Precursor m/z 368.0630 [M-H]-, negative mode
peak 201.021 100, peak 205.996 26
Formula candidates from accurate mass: C19H16ClN3OS (0.0 ppm), C16H11N5O6 (-1.8 ppm), C21H17Cl2NO (+4.2 ppm), C20H17ClNO2P (+4.7 ppm); 69 CHNOPSFCl formulas within 5 ppm. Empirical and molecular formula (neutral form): C19H16ClN3OS. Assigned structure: c1cc(SCC(=O)NCc2ccccc2)nnc1-c1ccc(Cl)cc1. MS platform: Orbitrap ID-X. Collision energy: NCE 60.
